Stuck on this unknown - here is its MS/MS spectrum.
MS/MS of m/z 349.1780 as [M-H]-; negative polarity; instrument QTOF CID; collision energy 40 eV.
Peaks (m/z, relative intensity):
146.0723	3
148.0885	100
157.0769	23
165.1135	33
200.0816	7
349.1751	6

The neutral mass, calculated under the [M-H]- assumption, is 349.1780 + 1.0073 = 350.1853 Da.
10 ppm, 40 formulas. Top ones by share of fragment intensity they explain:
C19H22N6O -0.7 ppm, 100%
C18H26N2O5 +3.2 ppm, 100%
C16H23FN6O2 -3.9 ppm, 100%
C19H22N6O or C18H26N2O5? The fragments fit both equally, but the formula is C19H22N6O (-0.7 ppm, RDBE 12).
Main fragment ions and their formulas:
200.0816 C11H10N3O-, loss of C8H11N3
165.1135 C8H13N4-, loss of C11H8N2O
157.0769 C10H9N2-, loss of C9H12N4O
148.0885 C8H10N3-, loss of C11H11N3O
146.0723 C8H8N3-, loss of C11H13N3O
Annotated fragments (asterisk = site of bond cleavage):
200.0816 *N(*)C(=O)c1cnn(Cc2ccccc2)c1
165.1135 *N1CCCCC1c1n[nH]c(C)n1
157.0769 *c1cnn(Cc2ccccc2)c1
148.0885 *CCCCC(*)c1n[nH]c(C)n1
The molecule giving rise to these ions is Cc1nc(C2CCCCN2C(=O)c2cnn(Cc3ccccc3)c2)n[nH]1 (C19H22N6O).
Heads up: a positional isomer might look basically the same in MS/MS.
